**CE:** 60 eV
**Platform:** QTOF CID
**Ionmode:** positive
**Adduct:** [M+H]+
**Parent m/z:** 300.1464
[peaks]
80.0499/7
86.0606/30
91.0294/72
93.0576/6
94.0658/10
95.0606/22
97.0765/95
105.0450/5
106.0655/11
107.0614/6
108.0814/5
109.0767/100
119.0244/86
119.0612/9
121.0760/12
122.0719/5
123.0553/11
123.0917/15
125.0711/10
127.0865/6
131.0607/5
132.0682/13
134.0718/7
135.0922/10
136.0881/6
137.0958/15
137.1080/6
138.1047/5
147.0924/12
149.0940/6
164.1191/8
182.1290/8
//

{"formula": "C15H17N5O2", "smiles": "Cc1c(C2OCCC2NC(=O)c2ccc(C#N)[nH]2)cnn1C", "name": "5-cyano-N-[(2R,3S)-2-(1,5-dimethyl-1H-pyrazol-4-yl)oxolan-3-yl]-1H-pyrrole-2-carboxamide"}
